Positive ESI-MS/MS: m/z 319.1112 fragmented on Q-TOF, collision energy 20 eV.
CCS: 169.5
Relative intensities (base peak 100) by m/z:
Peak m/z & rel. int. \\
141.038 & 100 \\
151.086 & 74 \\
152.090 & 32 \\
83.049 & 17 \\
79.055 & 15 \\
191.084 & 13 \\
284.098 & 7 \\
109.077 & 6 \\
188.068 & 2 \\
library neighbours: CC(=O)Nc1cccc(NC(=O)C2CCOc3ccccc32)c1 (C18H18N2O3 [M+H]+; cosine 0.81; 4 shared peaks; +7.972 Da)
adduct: [M+H]+
neutral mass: 318.1038
formula: C16H18N2O3S
precursor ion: C16H19N2O3S+
fragments: 151.086 C8H11N2O+, 141.038 C7H9OS+, 109.077 C6H9N2+, 83.049 C5H7O+, 79.055 C6H7+
groups: amide; thioether; benzene ring; furan
smiles: O=C(C)Nc1cccc(NC(=O)C(C)Sc2ccoc2C)c1
